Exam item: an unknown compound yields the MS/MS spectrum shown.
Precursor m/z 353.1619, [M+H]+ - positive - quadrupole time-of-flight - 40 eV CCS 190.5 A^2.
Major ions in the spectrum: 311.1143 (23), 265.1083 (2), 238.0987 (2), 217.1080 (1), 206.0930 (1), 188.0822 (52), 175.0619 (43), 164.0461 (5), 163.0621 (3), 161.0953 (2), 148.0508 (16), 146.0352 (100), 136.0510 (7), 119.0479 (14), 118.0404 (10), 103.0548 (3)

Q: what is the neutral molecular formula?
C19H20N4O3
Inferred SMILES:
CC(C)n1ncc2cc(C(=O)NCC(C(=O)O)c3ccccc3)cnc21
